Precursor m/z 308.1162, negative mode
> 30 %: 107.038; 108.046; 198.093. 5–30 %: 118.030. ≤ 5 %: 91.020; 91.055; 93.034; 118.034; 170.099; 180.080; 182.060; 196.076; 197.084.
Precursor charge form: [M-H]-
Top-ranked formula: C16H15N5O2
Parent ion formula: C16H14N5O2-
Annotation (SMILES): Cc1ccc(Oc2ccccc2NC(=O)Cn2cnnn2)cc1
MS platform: Bruker timsTOF Pro 2
CE: 60 eV
Collision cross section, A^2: 170.5
